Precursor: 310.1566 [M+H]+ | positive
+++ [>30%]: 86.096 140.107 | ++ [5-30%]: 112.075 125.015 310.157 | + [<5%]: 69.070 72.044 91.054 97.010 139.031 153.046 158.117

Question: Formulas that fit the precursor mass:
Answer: C17H24ClNO2 (-0.8 ppm), C12H21F2N3O4 (-2.2 ppm), C14H25ClFNO3 (-4.5 ppm); 13 CHNOPSFCl formulas within 5 ppm
Question: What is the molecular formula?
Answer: C17H24ClNO2
Question: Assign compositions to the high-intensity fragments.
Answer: 158.117 C8H16NO2+, 140.107 C8H14NO+, 125.015 C7H6Cl+, 112.075 C6H10NO+, 86.096 C5H12N+
Question: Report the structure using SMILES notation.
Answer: C1CCCN(C(=O)CCOCCCc2ccc(Cl)cc2)C1
Question: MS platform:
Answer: Orbitrap ID-X
Question: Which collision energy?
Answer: 30% (normalized)
